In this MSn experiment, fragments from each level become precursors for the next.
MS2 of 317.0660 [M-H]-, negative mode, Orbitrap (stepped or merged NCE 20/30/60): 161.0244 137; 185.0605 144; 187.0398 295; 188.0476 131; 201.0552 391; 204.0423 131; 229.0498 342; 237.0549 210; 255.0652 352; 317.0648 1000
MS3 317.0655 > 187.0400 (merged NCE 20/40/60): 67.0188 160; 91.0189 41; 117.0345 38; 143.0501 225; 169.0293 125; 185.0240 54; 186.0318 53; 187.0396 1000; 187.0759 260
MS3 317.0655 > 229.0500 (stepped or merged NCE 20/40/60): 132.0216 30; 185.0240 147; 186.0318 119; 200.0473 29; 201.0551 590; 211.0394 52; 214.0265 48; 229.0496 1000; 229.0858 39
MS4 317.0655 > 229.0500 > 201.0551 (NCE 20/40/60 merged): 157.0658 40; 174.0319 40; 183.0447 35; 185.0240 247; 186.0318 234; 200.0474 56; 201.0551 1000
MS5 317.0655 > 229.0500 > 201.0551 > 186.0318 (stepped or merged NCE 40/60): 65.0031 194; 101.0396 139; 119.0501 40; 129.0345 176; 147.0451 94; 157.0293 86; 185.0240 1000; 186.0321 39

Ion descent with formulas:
C16H13O7- -(C5H6O4)-> C11H7O3-
C16H13O7- -(C3H4O3)-> C13H9O4- -(CO)-> C12H9O3- -(CH3)-> C11H6O3-
1. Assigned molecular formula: C16H14O7
2. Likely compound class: Organoheterocyclic compounds > Naphthopyrans > Naphthopyranones
3. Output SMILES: CC1OC(CC(=O)O)CC23OC12C(=O)c1c(O)cccc1C3=O
4. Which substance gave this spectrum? Nanaomycin E
5. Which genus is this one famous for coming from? Streptomyces
